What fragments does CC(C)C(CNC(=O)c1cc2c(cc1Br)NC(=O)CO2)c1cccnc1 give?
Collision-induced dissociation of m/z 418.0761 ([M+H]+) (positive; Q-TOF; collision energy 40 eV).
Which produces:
-----
mz[92.050]=8 (C6H6N+)
mz[106.066]=12 (C7H8N+)
mz[120.081]=32 (C8H10N+)
mz[132.082]=7 (C9H10N+)
mz[133.089]=8 (C9H11N+)
mz[135.105]=4 (C9H13N+)
mz[148.113]=100 (C10H14N+)
mz[149.048]=4 (C8H7NO2+)
mz[253.946]=32 (C9H5BrNO3+)
mz[270.972]=7 (C9H8BrN2O3+)
mz[296.104]=3 (C16H14N3O3+)
mz[418.077]=44 (C19H21BrN3O3+)
-----
CCS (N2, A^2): 192.8
